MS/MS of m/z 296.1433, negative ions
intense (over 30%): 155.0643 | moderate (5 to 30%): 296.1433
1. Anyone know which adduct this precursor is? [M-H]-
2. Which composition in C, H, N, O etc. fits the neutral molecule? C14H23N3O2S
3. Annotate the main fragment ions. 155.0643 C7H11N2S-
4. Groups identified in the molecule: alcohol; urea; thiazole
5. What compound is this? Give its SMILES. CC(C)(C)c1cnc(NC(=O)NC2CC(O)C2(C)C)s1
6. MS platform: Orbitrap ID-X
7. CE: NCE 20%
